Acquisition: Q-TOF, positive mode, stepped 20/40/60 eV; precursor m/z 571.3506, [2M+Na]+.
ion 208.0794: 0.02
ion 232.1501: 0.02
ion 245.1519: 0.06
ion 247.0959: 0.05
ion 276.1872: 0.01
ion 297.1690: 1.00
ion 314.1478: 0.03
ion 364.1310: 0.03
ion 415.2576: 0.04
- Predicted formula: C15H22N4O
- Total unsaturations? 7
- Which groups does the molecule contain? amide; piperidine
- Any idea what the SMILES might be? O=C(C(C1CC1)C1CC1)N1CCC(n2ccnn2)CC1
